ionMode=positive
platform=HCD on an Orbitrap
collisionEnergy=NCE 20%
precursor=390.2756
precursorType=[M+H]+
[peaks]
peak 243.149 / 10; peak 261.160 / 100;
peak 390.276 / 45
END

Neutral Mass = 389.2678
Candidate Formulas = C22H35N3O3 (+1.2 ppm), C20H37F2N3S (+1.8 ppm), C20H40NO4P (-3.0 ppm), C16H36N7O2P (+3.9 ppm), C17H35F4N3O2 (+4.6 ppm); 10 CHNOPSFCl formulas within 5 ppm
Formula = C22H35N3O3
Smiles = C1(C)CC(CNC(=O)NCC2CCN(CC(O)c3ccccc3)CC2)CCO1
